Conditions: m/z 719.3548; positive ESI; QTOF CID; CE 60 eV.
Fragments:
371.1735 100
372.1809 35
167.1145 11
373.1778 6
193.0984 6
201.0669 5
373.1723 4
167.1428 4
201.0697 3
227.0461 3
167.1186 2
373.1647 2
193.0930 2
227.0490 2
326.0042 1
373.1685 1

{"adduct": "[2M+Na]+", "neutral_mass": "348.1831", "precursor_ion": "C28H56N8NaO8S2+", "fragments": "201.0669 C6H14N2NaO2S+", "formula": "C14H28N4O4S", "rdbe": "3", "groups": "amide; sulfonamide; urea; piperidine", "smiles": "C(C)(CC)NC(=O)C(C)NC(=O)NC1CCN(S(C)(=O)=O)CC1", "name": "N-(butan-2-yl)-2-{[(1-methanesulfonylpiperidin-4-yl)carbamoyl]amino}propanamide"}
